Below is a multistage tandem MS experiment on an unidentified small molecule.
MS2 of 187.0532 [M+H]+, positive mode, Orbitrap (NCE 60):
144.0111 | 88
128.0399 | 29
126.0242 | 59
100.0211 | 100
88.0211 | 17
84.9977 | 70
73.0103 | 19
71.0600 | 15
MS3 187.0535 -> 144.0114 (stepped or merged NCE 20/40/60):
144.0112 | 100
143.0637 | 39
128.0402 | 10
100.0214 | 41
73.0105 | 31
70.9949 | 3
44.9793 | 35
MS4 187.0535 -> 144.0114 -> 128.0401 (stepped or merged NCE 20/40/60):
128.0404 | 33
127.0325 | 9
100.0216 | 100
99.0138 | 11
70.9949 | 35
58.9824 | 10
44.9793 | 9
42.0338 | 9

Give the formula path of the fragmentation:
C7H11N2O2S+ -(C2H5N)-> C5H6NO2S+
Q: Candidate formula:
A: C7H10N2O2S
Q: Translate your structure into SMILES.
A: Cc1nc(N(C)C)sc1C(=O)O
